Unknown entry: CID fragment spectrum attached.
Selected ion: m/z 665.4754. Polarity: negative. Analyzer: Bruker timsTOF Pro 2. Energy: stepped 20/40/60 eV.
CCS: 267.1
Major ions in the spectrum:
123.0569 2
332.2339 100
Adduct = [2M-H]-
Formula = C19H31N3O2
Groups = amide; pyrimidine
Smiles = C1CCCCC1C(C)C(C)NC(=O)CCc1c(C)nc(=O)[nH]c1C
